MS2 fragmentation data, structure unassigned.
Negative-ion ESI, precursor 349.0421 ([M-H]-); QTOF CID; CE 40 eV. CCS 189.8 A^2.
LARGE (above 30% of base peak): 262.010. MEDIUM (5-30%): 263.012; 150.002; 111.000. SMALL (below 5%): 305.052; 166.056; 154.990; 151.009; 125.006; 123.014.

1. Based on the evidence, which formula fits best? C16H15ClN2O3S
2. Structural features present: carboxylic acid, amide, tertiary amine, benzene ring, thiophene, aryl chloride
3. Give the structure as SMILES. CN1CCc2c(sc(NC(=O)c3ccc(Cl)cc3)c2C(=O)O)C1
